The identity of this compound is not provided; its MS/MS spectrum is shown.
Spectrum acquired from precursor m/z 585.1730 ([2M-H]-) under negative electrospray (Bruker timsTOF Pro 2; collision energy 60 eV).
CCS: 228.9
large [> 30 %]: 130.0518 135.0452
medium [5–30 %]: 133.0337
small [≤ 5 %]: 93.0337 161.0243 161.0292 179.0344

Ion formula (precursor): C28H29N2O12-
Deduce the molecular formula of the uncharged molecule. C14H15NO6
What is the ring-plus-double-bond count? 8
Please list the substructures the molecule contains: carboxylic acid, amide, benzene ring, morpholine
Structure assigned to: 4-[2-(1,3-dioxaindan-5-yl)acetyl]morpholine-3-carboxylic acid
Translate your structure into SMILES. C1Oc2ccc(CC(=O)N3CCOCC3C(=O)O)cc2O1
